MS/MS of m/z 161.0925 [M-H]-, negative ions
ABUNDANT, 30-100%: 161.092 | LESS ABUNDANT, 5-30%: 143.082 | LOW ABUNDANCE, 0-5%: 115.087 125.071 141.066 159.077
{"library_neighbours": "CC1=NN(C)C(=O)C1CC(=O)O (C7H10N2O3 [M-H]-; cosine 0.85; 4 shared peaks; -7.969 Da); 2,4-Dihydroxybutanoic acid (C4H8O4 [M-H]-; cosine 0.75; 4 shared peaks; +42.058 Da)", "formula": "C6H14N2O3", "precursor_ion": "C6H13N2O3-", "fragments": "143.082 C6H11N2O2-, 125.071 C6H9N2O-, 115.087 C5H11N2O-", "class": "Carboxylic acids and derivatives", "smiles": "NCC(O)CCC(N)C(=O)O", "name": "5-hydroxylysine", "instrument": "Orbitrap ID-X", "collision_energy": "NCE 20%"}
